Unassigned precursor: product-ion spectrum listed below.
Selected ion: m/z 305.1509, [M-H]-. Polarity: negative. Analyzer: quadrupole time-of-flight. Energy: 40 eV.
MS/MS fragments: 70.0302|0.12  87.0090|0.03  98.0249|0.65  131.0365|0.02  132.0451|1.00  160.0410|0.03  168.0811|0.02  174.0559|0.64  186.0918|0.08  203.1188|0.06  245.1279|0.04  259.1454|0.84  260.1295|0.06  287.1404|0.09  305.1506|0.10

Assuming [M-H]-, what neutral mass results? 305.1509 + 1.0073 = 306.1582 Da.
A 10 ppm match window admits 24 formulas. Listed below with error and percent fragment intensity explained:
C16H22N2O4 +0.7 ppm, 98%
C11H23ClN6O2 +3.5 ppm, 51%
C10H23N6O3P +4.1 ppm, 54%
C14H19FN6O -7.4 ppm, 59%
C12H18N8O2 +9.5 ppm, 72%
Fragment-based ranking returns C16H22N2O4; error = +0.7 ppm, RDBE = 7.
Given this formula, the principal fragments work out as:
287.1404 C16H19N2O3-, loss of water (H2O)
259.1454 C15H19N2O2-, loss of formic acid (or H2O + CO) (CH2O2)
186.0918 C12H12NO-, loss of C4H9NO3
174.0559 C10H8NO2-, loss of C6H13NO2
132.0451 C8H6NO-, loss of C8H15NO3
98.0249 C4H4NO2-, loss of C12H17NO2
70.0302 C3H4NO-, loss of C13H17NO3
The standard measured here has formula C16H22N2O4 and structure CC(O)(CNC(=O)c1ccccc1N1CCCCC1)C(=O)O.
